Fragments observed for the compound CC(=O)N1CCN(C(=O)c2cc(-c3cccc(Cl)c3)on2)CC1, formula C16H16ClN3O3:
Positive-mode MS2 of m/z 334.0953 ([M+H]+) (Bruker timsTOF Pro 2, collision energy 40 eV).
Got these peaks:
- S, 30-100%: 249.0430 [C12H10ClN2O2+]	206.0011 [C10H5ClNO2+]	205.0169 [C10H6ClN2O+]	113.0713 [C5H9N2O+]
- M, 5-30%: 138.9950
Ion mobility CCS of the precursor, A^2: 182.3
